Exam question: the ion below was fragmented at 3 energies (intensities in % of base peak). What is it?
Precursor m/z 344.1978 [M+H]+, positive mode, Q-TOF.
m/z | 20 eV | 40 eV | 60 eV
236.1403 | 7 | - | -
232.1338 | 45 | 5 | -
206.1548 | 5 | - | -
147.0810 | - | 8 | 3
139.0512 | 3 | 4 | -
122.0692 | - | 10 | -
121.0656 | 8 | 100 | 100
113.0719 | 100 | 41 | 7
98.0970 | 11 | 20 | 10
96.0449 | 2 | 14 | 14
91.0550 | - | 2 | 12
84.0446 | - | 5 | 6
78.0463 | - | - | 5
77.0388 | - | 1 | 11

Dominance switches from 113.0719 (C5H9N2O+) to 121.0656 (C8H9O+) across the collision energy range.
Based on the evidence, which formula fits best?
C19H25N3O3
Write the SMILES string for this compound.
COc1ccc(C2CCCCCN2C(=O)NCc2cc(C)on2)cc1
